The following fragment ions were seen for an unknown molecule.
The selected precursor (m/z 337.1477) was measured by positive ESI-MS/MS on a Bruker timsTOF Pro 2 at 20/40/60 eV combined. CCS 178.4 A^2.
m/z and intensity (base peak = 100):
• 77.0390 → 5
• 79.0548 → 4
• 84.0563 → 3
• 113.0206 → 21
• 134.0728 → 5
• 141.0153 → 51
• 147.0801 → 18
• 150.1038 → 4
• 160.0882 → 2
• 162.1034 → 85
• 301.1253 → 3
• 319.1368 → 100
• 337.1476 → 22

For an [M+H]+ ion, the uncharged species has mass 337.1477 - 1.0073 = 336.1404 Da.
Mass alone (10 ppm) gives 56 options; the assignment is C16H18F2N4O2, error +1.9 ppm, RDBE 9.
Can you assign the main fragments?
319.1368 C16H17F2N4O+, loss of water (H2O)
141.0153 C7H3F2O+, loss of C9H16N4O
113.0206 C6H3F2+, loss of C10H16N4O2
79.0548 C6H7+, loss of C10H12F2N4O2
77.0390 C6H5+, loss of C10H14F2N4O2; phenyl
Structural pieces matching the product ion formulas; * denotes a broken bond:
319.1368 *C1CC(c2nnc(C)[nH]2)CC1CNC(=O)c1ccc(F)c(F)c1
141.0153 *C(=O)c1ccc(F)c(F)c1
113.0206 *c1ccc(F)c(F)c1
Solution: 3,4-difluoro-N-{[(1R,2R,4S)-2-hydroxy-4-(5-methyl-4H-1,2,4-triazol-3-yl)cyclopentyl]methyl}benzamide (C16H18F2N4O2), SMILES Cc1nnc(C2CC(O)C(CNC(=O)c3ccc(F)c(F)c3)C2)[nH]1.
This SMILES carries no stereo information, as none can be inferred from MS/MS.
